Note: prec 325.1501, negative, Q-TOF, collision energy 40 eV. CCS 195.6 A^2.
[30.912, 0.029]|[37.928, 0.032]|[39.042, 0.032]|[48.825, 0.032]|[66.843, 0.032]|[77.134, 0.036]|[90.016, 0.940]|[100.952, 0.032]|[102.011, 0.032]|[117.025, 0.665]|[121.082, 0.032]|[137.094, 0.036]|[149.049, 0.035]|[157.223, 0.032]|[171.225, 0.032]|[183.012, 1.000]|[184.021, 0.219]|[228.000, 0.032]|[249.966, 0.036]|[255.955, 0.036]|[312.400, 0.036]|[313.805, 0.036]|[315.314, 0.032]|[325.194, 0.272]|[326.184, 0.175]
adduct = [M-H]-
formula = C15H20F2N4O2
fragments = 117.025 C4H3F2N2-
groups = amide; tertiary amine; furan; pyrazole
smiles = CCN(CC)C(CNC(=O)c1ccnn1C(F)F)c1ccco1
